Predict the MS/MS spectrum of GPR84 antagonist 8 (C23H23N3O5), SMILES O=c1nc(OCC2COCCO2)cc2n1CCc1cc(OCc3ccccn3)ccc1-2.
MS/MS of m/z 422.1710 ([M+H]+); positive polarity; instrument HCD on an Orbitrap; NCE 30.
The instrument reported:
30-100%: 322.1188 [C18H16N3O3+]	101.0593 [C5H9O2+]
5-30%: 57.0332 [C3H5O+]	45.0333 [C2H5O+]	422.1717 [C23H24N3O5+]	59.0488 [C3H7O+]
0-5%: 75.0436 [C3H7O2+]	93.0568 [C6H7N+]
